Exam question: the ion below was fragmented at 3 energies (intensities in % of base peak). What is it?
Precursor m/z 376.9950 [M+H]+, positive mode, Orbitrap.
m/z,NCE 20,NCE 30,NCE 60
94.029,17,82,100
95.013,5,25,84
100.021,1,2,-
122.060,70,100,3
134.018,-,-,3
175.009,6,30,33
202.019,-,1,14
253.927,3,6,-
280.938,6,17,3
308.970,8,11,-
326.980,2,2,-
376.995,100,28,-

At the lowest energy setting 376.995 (C16H14BrN2O2S+) is the base peak; at the highest, 94.029 (C5H4NO+) is.
Formula: C16H13BrN2O2S
Smiles: CCN(C(=O)c1ccco1)c1nc(-c2ccc(Br)cc2)cs1
